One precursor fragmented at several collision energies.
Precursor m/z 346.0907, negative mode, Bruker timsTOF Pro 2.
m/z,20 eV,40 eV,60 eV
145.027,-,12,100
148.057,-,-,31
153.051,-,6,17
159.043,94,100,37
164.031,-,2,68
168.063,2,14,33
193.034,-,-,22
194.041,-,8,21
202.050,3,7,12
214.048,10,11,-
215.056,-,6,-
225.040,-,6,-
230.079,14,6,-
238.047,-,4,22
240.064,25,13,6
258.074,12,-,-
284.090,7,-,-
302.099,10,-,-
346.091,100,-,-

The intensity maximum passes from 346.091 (C15H15F3NO5-) at low energy to 145.027 (C7H4F3-) at high energy.
Question: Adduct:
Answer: [M-H]-
Question: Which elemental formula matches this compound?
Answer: C15H16F3NO5
Question: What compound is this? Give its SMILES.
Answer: O=C(O)CN(Cc1ccc(C(F)(F)F)cc1)C(=O)C1COCCO1
